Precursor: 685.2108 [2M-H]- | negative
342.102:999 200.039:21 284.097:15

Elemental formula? C15H21NO6S. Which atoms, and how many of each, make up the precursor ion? C30H41N2O12S2-. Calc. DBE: 6. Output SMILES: COCc1cccc(S(=O)(=O)N2CCC(OCC(=O)O)CC2)c1. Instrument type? Bruker timsTOF Pro 2. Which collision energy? 40 eV. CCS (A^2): 243.7.
